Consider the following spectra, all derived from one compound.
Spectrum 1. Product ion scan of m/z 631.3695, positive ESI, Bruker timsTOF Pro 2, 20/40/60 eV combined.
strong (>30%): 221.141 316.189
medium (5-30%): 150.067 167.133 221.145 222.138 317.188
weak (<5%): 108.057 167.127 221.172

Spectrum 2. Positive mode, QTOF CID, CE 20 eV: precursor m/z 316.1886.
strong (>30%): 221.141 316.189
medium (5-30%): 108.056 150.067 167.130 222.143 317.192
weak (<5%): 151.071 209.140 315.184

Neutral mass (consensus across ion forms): 315.1811 from 631.3695 as [2M+H]+, 315.1813 from 316.1886 as [M+H]+
FORMULA: C15H21N7O
FRAGMENTS: from the [2M+H]+ precursor, 316.189 C15H22N7O+; 221.141 C11H17N4O+; 150.067 C7H8N3O+; 108.057 C5H6N3+
SMILES: c1(NCCC(=O)N2CCn3c(nnc3C(C)C)C2)ncccn1
